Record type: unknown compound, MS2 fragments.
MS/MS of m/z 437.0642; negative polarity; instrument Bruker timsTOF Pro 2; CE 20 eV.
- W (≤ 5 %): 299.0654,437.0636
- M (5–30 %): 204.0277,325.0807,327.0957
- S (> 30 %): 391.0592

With [M+HCOO]- as the ion type, we get M = 437.0642 - 44.9982 = 392.0660.
formula_candidates=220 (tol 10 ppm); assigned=C15H15F3N2O5S; error=+1.6 ppm; rdbe=8
Consistent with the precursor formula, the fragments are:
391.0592 C15H14F3N2O5S-, loss of formic acid from the adduct (CH2O2)
327.0957 C15H14F3N2O3-, loss of CH2O4S
325.0807 C15H12F3N2O3-, loss of CH4O4S
204.0277 C8H5F3NO2-, loss of C8H11NO5S
ID: NC(=O)C1CCS(=O)(=O)C12CN(C(=O)c1cc(O)cc(C(F)(F)F)c1)C2  FORMULA: C15H15F3N2O5S
